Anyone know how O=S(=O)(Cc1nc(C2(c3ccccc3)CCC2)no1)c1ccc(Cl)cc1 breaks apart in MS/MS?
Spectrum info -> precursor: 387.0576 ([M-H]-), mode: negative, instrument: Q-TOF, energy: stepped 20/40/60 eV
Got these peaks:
>30%: 387.058, 174.963, 111.000
5-30%: 359.026, 214.958
<5%: 126.995, 213.973
CCS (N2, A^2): 187.7
